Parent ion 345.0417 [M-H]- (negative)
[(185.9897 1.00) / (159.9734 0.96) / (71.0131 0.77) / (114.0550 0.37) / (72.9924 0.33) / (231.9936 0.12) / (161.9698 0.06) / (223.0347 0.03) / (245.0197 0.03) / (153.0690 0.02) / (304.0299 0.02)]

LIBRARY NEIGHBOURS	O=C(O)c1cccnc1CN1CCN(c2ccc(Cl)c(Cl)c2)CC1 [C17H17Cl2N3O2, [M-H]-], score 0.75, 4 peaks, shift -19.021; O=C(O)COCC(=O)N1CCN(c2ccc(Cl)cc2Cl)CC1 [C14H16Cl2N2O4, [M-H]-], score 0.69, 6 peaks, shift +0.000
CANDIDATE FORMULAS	C9H13ClF2N4O6 (-0.6 ppm), C14H16Cl2N2O4 (+0.8 ppm), C13H19Cl2F2O2P (+6.4 ppm), C11H9F3N6O2S (+8.7 ppm), C14H15FO7S (-9.5 ppm); 125 CHNOPSFCl formulas within 10 ppm
FORMULA	C14H16Cl2N2O4
FRAGMENTS	185.9897 C8H6Cl2N-, 159.9734 C6H4Cl2N-, 114.0550 C5H8NO2-, 72.9924 C2HO3-, 71.0131 C3H3O2-
SMILES	C(OCC(=O)O)C(=O)N1CCN(c2ccc(Cl)c(Cl)c2)CC1
NAME	2-{2-[4-(3,4-dichlorophenyl)piperazin-1-yl]-2-oxoethoxy}acetic acid
INSTRUMENT	Bruker timsTOF Pro 2
COLLISION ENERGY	60 eV
CCS	184.8
